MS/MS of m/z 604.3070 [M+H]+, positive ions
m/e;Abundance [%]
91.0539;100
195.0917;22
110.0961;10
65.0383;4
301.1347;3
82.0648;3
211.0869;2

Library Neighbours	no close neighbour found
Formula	C40H37N5O
Precursor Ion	C40H38N5O+
Diagnostic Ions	91.0539 = benzyl/tropylium
Smiles	c1ccc(Cn2c(-c3ccc(OCC(C4CCNCC4)n4c(-c5ccccc5)nc5ccccc54)cc3)nc3ccccc32)cc1
Name	Deltarasin
Instrument	Orbitrap ID-X
Collision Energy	NCE 60
